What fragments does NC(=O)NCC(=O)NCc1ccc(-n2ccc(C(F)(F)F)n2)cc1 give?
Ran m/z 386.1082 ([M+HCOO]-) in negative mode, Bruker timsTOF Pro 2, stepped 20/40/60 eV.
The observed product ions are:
m/z (Th): 135.018 211.050 297.098 298.110 340.104
RA: 8 20 100 3 15
CCS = 189.6
